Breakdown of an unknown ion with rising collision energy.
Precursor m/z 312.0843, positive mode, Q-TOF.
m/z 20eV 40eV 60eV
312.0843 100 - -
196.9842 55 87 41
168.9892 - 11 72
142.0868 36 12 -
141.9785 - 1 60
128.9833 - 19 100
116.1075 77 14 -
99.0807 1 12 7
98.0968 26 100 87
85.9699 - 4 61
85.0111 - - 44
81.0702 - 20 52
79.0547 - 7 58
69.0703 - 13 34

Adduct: [M+H]+
Fragments: 196.9842 C7H5N2OS2+; 168.9892 C6H5N2S2+; 142.0868 C7H12NO2+; 141.9785 C5H4NS2+; 116.1075 C6H14NO+; 99.0807 C6H11O+; 98.0968 C6H12N+; 81.0702 C6H9+
Formula: C13H17N3O2S2
Smiles: Cc1cc2sc(NC(=O)N3CCC(C(C)O)C3)nc2s1
Name: 3-(1-hydroxyethyl)-N-{5-methylthieno[2,3-d][1,3]thiazol-2-yl}pyrrolidine-1-carboxamide
